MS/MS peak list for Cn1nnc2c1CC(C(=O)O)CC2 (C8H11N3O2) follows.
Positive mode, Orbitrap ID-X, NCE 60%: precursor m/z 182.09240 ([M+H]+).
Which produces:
42.03366:34 58.02844:53 65.03825:19 67.05388:100 79.05386:33 93.05693:51 94.06479:20 95.04874:17 108.08041:41 110.07091:98 136.08658:73 182.09215:22
